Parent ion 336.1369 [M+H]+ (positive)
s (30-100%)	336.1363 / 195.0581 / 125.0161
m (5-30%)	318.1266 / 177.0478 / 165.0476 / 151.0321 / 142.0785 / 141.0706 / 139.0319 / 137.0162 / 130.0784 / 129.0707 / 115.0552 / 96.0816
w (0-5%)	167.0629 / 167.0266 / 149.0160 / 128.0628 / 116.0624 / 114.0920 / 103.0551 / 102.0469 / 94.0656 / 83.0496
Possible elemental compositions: C19H17F4N (-0.3 ppm), C18H22ClNO3 (+2.4 ppm), C16H24ClF2NS (+3.0 ppm), C11H18F5N3O3 (+8.3 ppm); 58 CHNOPSFCl formulas within 10 ppm. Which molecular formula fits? C18H22ClNO3. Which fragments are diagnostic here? 125.0161 = chlorobenzyl. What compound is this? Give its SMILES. O=C(N1CC(O)C2(CC2)C1)C1(c2cccc(Cl)c2)CCOCC1. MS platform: Bruker timsTOF Pro 2. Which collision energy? stepped 20/40/60 eV. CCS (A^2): 174.3.
